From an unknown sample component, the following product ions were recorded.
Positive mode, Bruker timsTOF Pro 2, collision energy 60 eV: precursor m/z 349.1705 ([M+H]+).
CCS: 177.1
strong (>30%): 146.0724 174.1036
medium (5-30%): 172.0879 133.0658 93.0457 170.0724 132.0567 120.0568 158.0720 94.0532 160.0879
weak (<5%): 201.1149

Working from [M+H]+: M = 349.1705 - 1.0073 = 348.1632 Da.
formula_candidates=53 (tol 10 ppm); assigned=C17H24N4O2S; error=+3.5 ppm; rdbe=8
Fragment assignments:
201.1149 C11H13N4+, loss of C6H12O2S
174.1036 C10H12N3+, loss of C7H13NO2S
172.0879 C10H10N3+, loss of C7H15NO2S
170.0724 C10H8N3+, loss of C7H17NO2S
160.0879 C9H10N3+, loss of C8H15NO2S
158.0720 C9H8N3+, loss of C8H17NO2S
146.0724 C8H8N3+, loss of C9H17NO2S
132.0567 C7H6N3+, loss of C10H19NO2S
120.0568 C6H6N3+, loss of C11H19NO2S
This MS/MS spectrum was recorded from CC(C)C1(S(=O)(=O)N2CCCC(c3nnc4ccccn34)C2)CC1, which has the formula C17H24N4O2S.
